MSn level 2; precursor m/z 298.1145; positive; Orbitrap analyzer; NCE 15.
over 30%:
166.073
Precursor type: [M+H]+
What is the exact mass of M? 297.1073
Which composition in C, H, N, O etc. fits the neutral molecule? C11H15N5O5
Deduce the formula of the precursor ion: C11H16N5O5+
NPClassifier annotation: Carbohydrates / Nucleosides
Compound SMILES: n1c(NC)[nH]c2c(ncn2C2OC(CO)C(O)C2O)c1=O
What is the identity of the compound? N2-methyl-guanosine
Which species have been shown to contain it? Lactobacillus acidophilus
